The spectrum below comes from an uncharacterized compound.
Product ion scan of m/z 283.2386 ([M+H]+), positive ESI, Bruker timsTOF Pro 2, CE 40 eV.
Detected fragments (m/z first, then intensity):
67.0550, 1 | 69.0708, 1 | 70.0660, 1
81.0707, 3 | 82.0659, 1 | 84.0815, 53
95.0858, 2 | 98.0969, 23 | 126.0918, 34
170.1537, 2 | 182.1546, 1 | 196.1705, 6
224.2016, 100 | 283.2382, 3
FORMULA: C16H30N2O2
SMILES: CC(=O)NC1CCCN(CCCCC2CCOCC2)C1
